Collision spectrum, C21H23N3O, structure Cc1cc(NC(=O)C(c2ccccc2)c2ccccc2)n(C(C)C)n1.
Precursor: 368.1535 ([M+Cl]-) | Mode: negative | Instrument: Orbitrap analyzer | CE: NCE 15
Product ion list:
s, above 30% of base peak: m/z 332.176 322.138
m, 5-30%: m/z 167.086
